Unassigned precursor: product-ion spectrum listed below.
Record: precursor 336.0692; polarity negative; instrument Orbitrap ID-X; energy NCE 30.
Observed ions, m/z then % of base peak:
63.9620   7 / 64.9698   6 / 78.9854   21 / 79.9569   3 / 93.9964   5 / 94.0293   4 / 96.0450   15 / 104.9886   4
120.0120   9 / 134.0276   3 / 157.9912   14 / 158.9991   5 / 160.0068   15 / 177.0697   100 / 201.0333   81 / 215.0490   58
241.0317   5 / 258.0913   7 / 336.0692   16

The [M-H]- assignment implies a neutral mass of 336.0692 + 1.0073 = 337.0765 Da.
Against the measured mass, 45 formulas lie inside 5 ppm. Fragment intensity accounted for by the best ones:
C11H19N3O5S2 -0.4 ppm, 100%
C9H13F2N7O3S -1.2 ppm, 100%
C10H17FN5O3PS -2.7 ppm, 100%
Fragment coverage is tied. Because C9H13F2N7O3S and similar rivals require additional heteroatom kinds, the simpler C11H19N3O5S2 is chosen (-0.4 ppm; RDBE 4).
Peak-by-peak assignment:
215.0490 C8H11N2O3S-, loss of C3H7NO2S
201.0333 C7H9N2O3S-, loss of C4H9NO2S
177.0697 C6H13N2O2S-, loss of C5H5NO3S
160.0068 C5H6NO3S-, loss of C6H12N2O2S
157.9912 C5H4NO3S-, loss of C6H14N2O2S
96.0450 C5H6NO-, loss of C6H12N2O4S2
78.9854 CH3O2S-, loss of C10H15N3O3S
Substructure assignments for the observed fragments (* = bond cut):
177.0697 *N1CCN(S(C)(=O)=O)C(C)C1
160.0068 *S(=O)(=O)Cc1cc(C)no1
157.9912 *S(=O)(=O)Cc1cc(C)no1
96.0450 *Cc1cc(C)no1
Output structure Cc1cc(CS(=O)(=O)N2CCN(S(C)(=O)=O)C(C)C2)on1, formula C11H19N3O5S2.
